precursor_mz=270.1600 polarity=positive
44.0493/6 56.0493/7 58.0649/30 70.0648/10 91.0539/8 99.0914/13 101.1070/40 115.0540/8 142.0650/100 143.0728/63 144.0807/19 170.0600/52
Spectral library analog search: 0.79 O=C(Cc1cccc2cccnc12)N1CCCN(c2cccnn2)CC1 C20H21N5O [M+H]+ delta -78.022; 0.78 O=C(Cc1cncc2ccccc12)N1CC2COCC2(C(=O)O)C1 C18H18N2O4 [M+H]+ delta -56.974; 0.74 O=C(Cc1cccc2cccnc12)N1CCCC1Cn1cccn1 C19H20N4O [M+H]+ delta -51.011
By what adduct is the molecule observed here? [M+H]+
If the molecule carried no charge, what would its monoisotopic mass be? 269.1528
Which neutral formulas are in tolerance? C16H19N3O (-0.3 ppm), C8H21ClFN7 (-1.4 ppm), C11H19F4N3 (+4.5 ppm), C13H20FN3O2 (-4.6 ppm); 5 CHNOPSFCl formulas within 5 ppm
Proposed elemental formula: C16H19N3O
What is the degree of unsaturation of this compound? 9
Proposed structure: CN1CCN(C(=O)Cc2cccc3ncccc23)CC1
MS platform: Orbitrap ID-X
CE: 60% (normalized)
